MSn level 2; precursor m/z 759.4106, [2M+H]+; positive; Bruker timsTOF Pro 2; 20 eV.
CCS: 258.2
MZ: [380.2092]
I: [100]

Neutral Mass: 379.2008
Formula: C21H25N5O2
Fragments: 380.2092 C21H26N5O2+
